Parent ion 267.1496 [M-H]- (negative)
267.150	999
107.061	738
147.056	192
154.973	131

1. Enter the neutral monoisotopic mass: 268.1576
2. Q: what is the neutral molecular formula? C17H20N2O
3. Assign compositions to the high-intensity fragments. 147.056 C8H7N2O-; 107.061 C6H7N2-
4. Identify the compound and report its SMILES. c1nccc(C)c1NC(=O)CC(C)(C)c1ccccc1
5. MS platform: Orbitrap ID-X
6. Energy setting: merged NCE 20/45/60
